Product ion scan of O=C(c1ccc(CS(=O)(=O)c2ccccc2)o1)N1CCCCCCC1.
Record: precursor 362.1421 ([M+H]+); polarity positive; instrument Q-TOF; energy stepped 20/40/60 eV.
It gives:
m/z INTENSITY annotation
80.0259 0.04 C5H4O+
81.0337 0.99 C5H5O+
95.0496 0.04 C6H7O+
108.0213 0.09 C6H4O2+
112.1126 0.02 C7H14N+
192.1389 0.19 C12H18NO+
220.1340 1.00 C13H18NO2+
362.1430 0.49 C19H24NO4S+
